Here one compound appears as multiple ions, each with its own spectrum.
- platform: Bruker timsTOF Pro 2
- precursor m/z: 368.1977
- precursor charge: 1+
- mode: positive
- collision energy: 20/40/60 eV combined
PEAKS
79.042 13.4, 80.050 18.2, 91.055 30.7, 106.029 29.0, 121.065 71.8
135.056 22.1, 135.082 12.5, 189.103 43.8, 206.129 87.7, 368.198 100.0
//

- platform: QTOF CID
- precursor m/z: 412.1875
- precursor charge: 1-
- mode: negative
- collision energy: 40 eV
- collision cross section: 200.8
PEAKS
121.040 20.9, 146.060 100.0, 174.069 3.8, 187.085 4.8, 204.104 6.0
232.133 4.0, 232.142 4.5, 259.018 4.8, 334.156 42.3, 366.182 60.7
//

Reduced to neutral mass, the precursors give 367.1904 from 368.1977 as [M+H]+; 367.1893 from 412.1875 as [M+HCOO]-.
Formula	C21H25N3O3
Fragments	from the [M+HCOO]- precursor, 366.182 C21H24N3O3-; 334.156 C20H20N3O2-; 204.104 C12H14NO2-; 146.060 C9H8NO-; 121.040 C6H5N2O-
Smiles	COc1ccccc1CCC(=O)NC1CCN(C(=O)c2ccncc2)CC1
Name	3-(2-methoxyphenyl)-N-[1-(pyridine-4-carbonyl)piperidin-4-yl]propanamide
